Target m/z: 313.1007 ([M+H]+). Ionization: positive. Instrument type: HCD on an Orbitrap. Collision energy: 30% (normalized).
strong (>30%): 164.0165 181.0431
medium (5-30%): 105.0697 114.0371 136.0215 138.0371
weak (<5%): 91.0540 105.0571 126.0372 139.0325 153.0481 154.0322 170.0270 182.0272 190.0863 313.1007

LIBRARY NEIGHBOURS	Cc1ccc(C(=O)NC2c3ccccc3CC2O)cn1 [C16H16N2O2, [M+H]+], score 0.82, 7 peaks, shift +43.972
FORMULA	C17H16N2O2S
NAME	2-(4-METHYLPHENYL)-N-[3-(5-METHYLTHIOPHEN-2-YL)-1,2-OXAZOL-5-YL]ACETAMIDE
SMILES	Cc1ccc(CC(=O)Nc2cc(-c3ccc(C)s3)no2)cc1
